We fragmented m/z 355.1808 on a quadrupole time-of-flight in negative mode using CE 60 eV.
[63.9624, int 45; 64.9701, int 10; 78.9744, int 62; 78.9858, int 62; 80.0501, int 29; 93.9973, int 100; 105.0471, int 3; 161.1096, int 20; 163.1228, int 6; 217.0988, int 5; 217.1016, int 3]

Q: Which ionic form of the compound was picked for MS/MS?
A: [M-H]-
Q: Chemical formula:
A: C16H28N4O3S
Q: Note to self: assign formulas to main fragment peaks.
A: 93.9973 CH4NO2S-; 78.9858 CH3O2S-; 78.9744 HNO2S-
Q: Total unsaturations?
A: 5
Q: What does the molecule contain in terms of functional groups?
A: amide; tertiary amine; sulfonamide; piperidine
Q: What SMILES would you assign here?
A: CNC(=O)c1ccc(C2CCCCN2CCCNS(C)(=O)=O)n1C
Q: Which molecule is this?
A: 5-[1-(3-methanesulfonamidopropyl)piperidin-2-yl]-N,1-dimethyl-1H-pyrrole-2-carboxamide
